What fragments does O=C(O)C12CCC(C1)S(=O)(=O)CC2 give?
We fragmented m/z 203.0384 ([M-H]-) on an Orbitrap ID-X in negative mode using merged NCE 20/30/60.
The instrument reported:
- large, over 30%: 63.9619 139.0758 203.0375
- medium, 5 to 30%: 78.9854 159.0478
- small, up to 5%: 64.9698
